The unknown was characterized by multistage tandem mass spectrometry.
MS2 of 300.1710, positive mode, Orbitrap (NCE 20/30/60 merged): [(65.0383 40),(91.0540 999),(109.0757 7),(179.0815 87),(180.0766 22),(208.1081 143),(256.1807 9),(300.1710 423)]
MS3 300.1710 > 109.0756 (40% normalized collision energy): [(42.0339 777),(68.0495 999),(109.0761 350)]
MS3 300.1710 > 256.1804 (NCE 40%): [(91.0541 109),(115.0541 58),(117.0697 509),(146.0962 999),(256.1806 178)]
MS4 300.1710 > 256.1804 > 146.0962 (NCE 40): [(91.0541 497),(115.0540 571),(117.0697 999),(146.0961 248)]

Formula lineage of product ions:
C17H22N3O2+ -(CO2)-> C16H22N3+
{"adduct": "[M+H]+", "formula": "C17H21N3O2", "smiles": "Cn1c(=O)cc(N2CCCCC2)n(Cc2ccccc2)c1=O"}
